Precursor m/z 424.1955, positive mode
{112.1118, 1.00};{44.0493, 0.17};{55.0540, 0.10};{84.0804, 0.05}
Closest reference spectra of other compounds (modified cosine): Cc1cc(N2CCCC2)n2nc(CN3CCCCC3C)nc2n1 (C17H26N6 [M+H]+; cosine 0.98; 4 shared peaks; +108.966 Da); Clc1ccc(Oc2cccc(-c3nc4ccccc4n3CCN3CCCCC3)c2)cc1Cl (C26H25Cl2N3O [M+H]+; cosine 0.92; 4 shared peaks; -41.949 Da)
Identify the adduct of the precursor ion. [M+H]+
Monoisotopic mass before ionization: 423.1882
Which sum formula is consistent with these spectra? C20H24F3N5O2
Key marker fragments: 84.0804 = tetrahydropyridinium (piperidine type)
Write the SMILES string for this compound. CC1CCCCN1CC(=O)Nc1ccc(F)c(NC(=O)c2cnn(C)c2C(F)F)c1
MS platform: Orbitrap ID-X
Energy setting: NCE 60
